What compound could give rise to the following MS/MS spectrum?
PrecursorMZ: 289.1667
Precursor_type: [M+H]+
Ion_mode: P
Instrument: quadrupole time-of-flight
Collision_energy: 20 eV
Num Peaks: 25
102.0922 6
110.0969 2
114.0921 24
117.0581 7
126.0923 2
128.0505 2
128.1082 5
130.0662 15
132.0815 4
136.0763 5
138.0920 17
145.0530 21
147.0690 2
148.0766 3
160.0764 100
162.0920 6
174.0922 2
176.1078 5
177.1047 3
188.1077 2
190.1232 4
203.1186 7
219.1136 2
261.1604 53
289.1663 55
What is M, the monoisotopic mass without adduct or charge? 288.1586. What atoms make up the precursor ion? C15H21N4O2+. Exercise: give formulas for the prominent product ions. 145.0530 C7H5N4+; 114.0921 C6H12NO+; 102.0922 C5H12NO+. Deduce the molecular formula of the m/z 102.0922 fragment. C5H12NO+. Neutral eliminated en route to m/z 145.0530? C8H16O2. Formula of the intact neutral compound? C15H20N4O2. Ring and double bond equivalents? 8. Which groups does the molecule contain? methoxy, tertiary amine, benzene ring, morpholine. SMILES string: COc1cccc(-n2cc(CN3CCOCC3C)nn2)c1. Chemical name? (3R)-4-{[1-(3-methoxyphenyl)-1H-1,2,3-triazol-4-yl]methyl}-3-methylmorpholine.
